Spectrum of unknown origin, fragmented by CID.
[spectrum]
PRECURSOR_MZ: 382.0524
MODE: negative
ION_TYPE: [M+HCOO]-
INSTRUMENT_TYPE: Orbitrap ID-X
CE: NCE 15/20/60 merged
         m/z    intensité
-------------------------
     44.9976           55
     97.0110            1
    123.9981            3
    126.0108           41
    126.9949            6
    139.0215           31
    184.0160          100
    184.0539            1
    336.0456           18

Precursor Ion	C17H17ClNO5S-
Fragments	336.0456 C16H15ClNO3S-
Neutral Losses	CH2O2 (formic acid from the adduct) to 336.0456
Formula	C16H16ClNO3S
Rdbe	9
Smiles	c1cc(Cl)ccc1OCC(=O)NCCc1ccc(C(C)=O)s1
